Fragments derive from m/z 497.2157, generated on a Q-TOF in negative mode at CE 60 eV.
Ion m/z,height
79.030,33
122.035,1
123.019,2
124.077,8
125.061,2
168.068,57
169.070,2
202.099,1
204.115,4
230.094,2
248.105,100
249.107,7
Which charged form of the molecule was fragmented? [2M-H]-
What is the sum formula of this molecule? C12H15N3O3
Compound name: 4-(pyridazine-4-amido)cyclohexane-1-carboxylic acid
Elucidated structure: O=C(NC1CCC(C(=O)O)CC1)c1ccnnc1
